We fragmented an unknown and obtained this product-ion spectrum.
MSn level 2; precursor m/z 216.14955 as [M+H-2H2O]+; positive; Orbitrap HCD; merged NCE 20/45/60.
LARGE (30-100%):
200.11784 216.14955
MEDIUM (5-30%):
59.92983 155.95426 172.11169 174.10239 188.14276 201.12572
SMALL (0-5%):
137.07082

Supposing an [M+H-2H2O]+ ion, M works out to 216.14955 + 35.0139 = 251.1634 Da.
3 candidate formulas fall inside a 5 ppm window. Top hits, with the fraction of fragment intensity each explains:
C13H21N3O2 +0.1 ppm, 78%
C10H22FN3O3 -4.4 ppm, 0%
The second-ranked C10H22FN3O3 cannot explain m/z 200.11784, whereas C13H21N3O2 assigns it as C12H14N3+.
Taking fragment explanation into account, C13H21N3O2 ranks highest (+0.1 ppm; RDBE 5).
Observed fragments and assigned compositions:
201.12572 C12H15N3+, loss of a methyl radical (CH3)
200.11784 C12H14N3+, loss of CH4
174.10239 C10H12N3+, loss of C3H6
In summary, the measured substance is COC(=O)C1CCn2c(nnc2CC(C)(C)C)C1, of composition C13H21N3O2.
